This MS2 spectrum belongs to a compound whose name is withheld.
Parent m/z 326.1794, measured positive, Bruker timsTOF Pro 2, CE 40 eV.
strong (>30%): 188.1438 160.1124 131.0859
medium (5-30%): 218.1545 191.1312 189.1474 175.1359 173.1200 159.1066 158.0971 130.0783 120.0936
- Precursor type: [M+H]+
- Which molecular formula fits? C17H27NO3S
- Groups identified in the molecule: tertiary amine; benzene ring; morpholine
- Structure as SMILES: Cc1ccc(C2CN(CCS(=O)(=O)C(C)C)CCO2)c(C)c1
- What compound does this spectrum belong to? 2-(2,4-dimethylphenyl)-4-[2-(propane-2-sulfonyl)ethyl]morpholine
